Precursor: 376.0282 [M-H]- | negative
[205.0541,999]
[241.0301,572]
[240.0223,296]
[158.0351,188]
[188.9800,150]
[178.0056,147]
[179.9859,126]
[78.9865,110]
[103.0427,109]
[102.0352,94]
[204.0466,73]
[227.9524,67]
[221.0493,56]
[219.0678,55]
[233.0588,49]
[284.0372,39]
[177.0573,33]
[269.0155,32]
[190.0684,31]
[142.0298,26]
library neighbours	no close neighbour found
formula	C15H12ClN5O3S
fragments	188.9800 C7H6ClO2S-; 103.0427 C7H5N-; 102.0352 C7H4N-; 78.9865 CH3O2S-
smiles	CS(=O)(=O)c1ccc(Cl)c(C(=O)Nc2cccc(-c3nnn[nH]3)c2)c1
name	2-chloro-5-methanesulfonyl-N-[3-(1H-1,2,3,4-tetrazol-5-yl)phenyl]benzamide
instrument	Bruker timsTOF Pro 2
collision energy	40 eV
ccs	175.8
